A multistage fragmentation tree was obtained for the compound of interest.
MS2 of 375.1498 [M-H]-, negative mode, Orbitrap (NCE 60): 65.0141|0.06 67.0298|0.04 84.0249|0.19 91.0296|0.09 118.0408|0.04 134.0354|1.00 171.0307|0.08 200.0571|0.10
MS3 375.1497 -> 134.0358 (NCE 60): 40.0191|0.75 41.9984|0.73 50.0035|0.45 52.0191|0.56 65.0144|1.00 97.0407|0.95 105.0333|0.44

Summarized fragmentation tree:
C16H17F2N8O- -(C10H13F2N5)-> C6H4N3O-
{"formula": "C16H18F2N8O", "smiles": "O=C(Nc1cnn(Cc2nnc3n2CCCC3)c1)c1ccnn1CC(F)F"}
